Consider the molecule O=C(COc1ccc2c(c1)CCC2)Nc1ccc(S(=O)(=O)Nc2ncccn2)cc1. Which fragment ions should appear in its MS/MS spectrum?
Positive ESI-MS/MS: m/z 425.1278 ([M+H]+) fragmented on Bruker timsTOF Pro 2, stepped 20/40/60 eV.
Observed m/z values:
# abundant (>30%)
425.1297
# less abundant (5-30%)
96.0564 104.0504 105.0681 133.0642 147.0814 227.0934
# low abundance (<5%)
106.0666 117.0705 132.0500 140.0171 145.0663 158.0038 238.1238 268.1343 330.0804
Ion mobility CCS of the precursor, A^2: 214.4
